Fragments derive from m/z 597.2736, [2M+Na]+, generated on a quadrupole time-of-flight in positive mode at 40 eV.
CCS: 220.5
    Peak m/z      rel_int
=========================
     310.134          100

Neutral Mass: 287.1434
Formula: C16H18FN3O
